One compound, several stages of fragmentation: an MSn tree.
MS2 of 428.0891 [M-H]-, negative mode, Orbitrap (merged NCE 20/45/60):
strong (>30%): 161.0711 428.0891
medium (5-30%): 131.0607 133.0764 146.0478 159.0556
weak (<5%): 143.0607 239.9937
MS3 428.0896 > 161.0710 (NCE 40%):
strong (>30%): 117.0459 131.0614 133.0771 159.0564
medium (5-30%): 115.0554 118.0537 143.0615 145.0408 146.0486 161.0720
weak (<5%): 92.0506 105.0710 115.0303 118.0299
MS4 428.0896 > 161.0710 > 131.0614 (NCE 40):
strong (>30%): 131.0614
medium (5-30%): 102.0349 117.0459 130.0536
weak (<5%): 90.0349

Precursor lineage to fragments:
C18H17F3N3O4S- -(C9H8F3NO3S)-> C9H9N2O- -(CH2O)-> C8H7N2-
formula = C18H18F3N3O4S
smiles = Cc1nn(CCNS(=O)(=O)c2ccc(OC(F)(F)F)cc2)c(C)c1-c1ccco1
